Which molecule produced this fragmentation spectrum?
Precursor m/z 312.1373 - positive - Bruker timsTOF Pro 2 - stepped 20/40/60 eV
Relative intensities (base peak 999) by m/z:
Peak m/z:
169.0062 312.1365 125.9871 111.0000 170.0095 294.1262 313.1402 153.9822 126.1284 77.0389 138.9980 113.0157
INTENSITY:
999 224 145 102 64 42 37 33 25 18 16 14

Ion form [M+H]+; neutral M computed as 312.1373 - 1.0073 = 311.1300.
formula_candidates=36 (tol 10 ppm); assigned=C16H22ClNO3; error=+3.9 ppm; rdbe=6
Subformula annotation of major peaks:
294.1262 C16H21ClNO2+, loss of water (H2O)
169.0062 C8H6ClO2+, loss of C8H17NO
153.9822 C7H3ClO2+, loss of C9H20NO
125.9871 C6H3ClO+, loss of C10H20NO2
111.0000 C6H4Cl+, loss of C10H19NO3
Likely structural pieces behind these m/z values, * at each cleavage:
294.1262 *C1CCN(C(=O)c2ccc(Cl)cc2OC)CC(C)(C)C1
169.0062 *C(=O)c1ccc(Cl)cc1OC
153.9822 *Oc1cc(Cl)ccc1C(*)=O
125.9871 *Oc1cc(Cl)ccc1*
Here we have 1-(4-chloro-2-methoxybenzoyl)-6,6-dimethylazepan-4-ol, C16H22ClNO3, whose SMILES is COc1cc(Cl)ccc1C(=O)N1CCC(O)CC(C)(C)C1.
